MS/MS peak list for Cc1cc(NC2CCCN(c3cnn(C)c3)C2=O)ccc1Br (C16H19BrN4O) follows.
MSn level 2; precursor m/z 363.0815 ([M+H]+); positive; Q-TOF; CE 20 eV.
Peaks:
> picco 150.1033 int. 1.00 = C8H12N3+
> picco 238.0233 int. 0.41 = C11H13BrN+
> picco 266.0179 int. 0.05 = C12H13BrNO+
> picco 284.1636 int. 0.03 = C16H20N4O+
> picco 335.0874 int. 0.02 = C15H20BrN4+
> picco 345.0720 int. 0.21 = C16H18BrN4+
> picco 363.0823 int. 0.69 = C16H20BrN4O+
CCS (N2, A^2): 183.3
